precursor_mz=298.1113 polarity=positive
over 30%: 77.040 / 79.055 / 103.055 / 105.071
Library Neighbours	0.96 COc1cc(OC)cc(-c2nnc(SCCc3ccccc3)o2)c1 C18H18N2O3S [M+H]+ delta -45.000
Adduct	[M+H]+
Formula	C14H19NO4S
Diagnostic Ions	77.040 = phenyl
Groups	carboxylic acid; sulfonamide; benzene ring; piperidine
Smiles	O=C(O)C1CCN(S(=O)(=O)CCc2ccccc2)CC1
Name	1-(2-phenylethanesulfonyl)piperidine-4-carboxylic acid
Instrument	Bruker timsTOF Pro 2
Collision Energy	60 eV
Ccs	159.8
